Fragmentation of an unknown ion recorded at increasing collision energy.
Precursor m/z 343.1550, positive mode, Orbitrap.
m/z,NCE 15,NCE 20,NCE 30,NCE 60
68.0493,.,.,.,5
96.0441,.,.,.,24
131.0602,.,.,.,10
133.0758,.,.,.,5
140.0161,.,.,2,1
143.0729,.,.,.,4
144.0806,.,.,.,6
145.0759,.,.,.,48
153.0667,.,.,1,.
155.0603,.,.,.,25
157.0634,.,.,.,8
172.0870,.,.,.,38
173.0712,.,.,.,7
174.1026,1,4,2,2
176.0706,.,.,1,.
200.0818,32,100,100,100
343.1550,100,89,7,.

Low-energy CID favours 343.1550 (C21H19N4O+), whereas high-energy CID favours 200.0818 (C11H10N3O+).
Adduct	[M+H]+
Fragments	200.0818 C11H10N3O+; 172.0870 C10H10N3+; 155.0603 C10H7N2+
Formula	C21H18N4O
Smiles	c1(C(=O)Nc2cccc3ccccc23)cnn(-c2ccccn2)c1CC
